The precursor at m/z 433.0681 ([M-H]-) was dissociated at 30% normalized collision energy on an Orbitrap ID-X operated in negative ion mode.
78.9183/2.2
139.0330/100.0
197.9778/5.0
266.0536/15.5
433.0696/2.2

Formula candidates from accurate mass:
C18H19ClN6OS2 (+0.8 ppm), C19H15FN2O9 (-1.8 ppm), C9H16ClF5N6O6 (+3.2 ppm); 166 CHNOPSFCl formulas within 5 ppm
Formula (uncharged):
C18H19ClN6OS2
Note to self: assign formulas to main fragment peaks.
266.0536 C10H12N5S2-, 197.9778 C8H5ClNOS-, 139.0330 C6H7N2S-
Which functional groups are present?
amide; thioether; benzene ring; pyrimidine; aryl chloride
Which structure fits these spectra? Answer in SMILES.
Cc1cc(C)nc(SCc2nnc(SCC(=O)Nc3cccc(Cl)c3)n2C)n1
